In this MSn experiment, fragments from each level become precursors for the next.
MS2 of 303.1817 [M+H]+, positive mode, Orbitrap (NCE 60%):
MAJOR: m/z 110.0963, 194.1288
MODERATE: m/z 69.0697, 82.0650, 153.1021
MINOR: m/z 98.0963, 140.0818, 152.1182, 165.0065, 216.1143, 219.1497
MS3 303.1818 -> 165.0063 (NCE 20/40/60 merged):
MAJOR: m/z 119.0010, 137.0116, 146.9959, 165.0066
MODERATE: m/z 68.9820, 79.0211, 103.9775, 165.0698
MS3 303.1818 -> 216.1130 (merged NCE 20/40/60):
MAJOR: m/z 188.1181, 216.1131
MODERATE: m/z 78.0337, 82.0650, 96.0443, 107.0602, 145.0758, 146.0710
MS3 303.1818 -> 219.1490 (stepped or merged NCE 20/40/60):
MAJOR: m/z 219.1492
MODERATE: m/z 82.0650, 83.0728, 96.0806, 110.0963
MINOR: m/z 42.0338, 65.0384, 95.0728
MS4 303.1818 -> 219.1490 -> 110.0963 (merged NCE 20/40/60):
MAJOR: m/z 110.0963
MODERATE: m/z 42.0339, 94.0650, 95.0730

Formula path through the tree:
C16H23N4O2+ -(C3H4N2O)-> C13H19N2O+ -(C6H7NO)-> C7H12N+
Q: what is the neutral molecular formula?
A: C16H22N4O2
Q: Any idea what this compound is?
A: 3-methyl-4-({1-[(5-methyl-1,2,4-oxadiazol-3-yl)methyl]piperidin-4-yl}methoxy)pyridine
Q: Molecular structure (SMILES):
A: n1ccc(OCC2CCN(Cc3noc(C)n3)CC2)c(C)c1
